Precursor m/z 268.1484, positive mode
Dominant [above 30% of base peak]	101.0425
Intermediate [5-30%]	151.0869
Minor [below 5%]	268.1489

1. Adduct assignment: [M+H]+
2. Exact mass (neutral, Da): 267.1405
3. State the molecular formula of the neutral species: C13H21N3OS
4. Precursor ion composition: C13H22N3OS+
5. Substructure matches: amide, thioether, pyrazole
6. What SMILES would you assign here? CC(C)c1cc(C(=O)NCC2CCCS2)nn1C
7. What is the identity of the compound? 1-methyl-5-(propan-2-yl)-N-[(thiolan-2-yl)methyl]-1H-pyrazole-3-carboxamide
8. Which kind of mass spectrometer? Bruker timsTOF Pro 2
9. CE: 20 eV
10. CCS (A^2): 166.2
